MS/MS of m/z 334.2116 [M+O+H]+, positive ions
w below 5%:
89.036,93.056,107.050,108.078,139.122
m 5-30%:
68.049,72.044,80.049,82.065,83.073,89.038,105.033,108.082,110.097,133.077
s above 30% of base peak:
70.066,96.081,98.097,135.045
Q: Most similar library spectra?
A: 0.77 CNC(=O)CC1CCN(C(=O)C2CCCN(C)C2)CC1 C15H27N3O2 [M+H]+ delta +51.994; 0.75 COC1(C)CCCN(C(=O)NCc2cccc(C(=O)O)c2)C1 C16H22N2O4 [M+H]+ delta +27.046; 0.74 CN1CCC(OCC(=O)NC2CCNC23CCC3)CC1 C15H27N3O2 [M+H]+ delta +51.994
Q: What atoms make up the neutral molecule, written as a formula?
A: C18H27N3O2
Q: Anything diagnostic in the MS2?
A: 105.033 = benzoyl; 70.066 = pyrrolinium (proline/pyrrolidine immonium)
Q: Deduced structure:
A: CN1CCC(N2CCC(NC(=O)c3cccc(CO)c3)C2)CC1
Q: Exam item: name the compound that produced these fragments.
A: 3-(hydroxymethyl)-N-[1-(1-methylpiperidin-4-yl)pyrrolidin-3-yl]benzamide
Q: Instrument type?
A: Bruker timsTOF Pro 2
Q: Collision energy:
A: 60 eV
Q: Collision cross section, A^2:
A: 186.6
